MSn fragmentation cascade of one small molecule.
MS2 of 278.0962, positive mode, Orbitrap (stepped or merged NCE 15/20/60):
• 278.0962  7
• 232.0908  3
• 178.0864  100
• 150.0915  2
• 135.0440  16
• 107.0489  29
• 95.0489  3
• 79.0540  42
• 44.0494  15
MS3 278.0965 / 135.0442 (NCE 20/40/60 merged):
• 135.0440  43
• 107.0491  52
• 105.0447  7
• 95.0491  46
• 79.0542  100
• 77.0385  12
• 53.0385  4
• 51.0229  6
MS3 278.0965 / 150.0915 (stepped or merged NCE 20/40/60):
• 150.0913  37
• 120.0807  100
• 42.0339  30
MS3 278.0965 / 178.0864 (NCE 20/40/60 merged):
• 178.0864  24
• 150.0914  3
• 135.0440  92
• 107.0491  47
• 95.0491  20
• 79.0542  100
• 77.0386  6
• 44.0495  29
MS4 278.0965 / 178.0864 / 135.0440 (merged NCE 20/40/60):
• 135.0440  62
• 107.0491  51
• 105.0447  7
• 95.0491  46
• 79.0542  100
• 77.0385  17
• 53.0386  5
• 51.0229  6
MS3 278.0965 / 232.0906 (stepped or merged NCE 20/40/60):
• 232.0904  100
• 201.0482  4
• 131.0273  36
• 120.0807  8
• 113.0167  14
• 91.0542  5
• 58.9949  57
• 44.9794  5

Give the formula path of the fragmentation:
C13H16N3O2S+, minus C5H9N3S gives C8H7O2+
C13H16N3O2S+, minus C4H4N2OS gives C9H12NO+
C13H16N3O2S+, minus C3H4N2S gives C10H12NO2+, minus C2H5N gives C8H7O2+
C13H16N3O2S+, minus CH2O2 gives C12H14N3S+
{"adduct": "[M+H]+", "formula": "C13H15N3O2S", "smiles": "Cc1nnc(CN(C)C(C(=O)O)c2ccccc2)s1"}
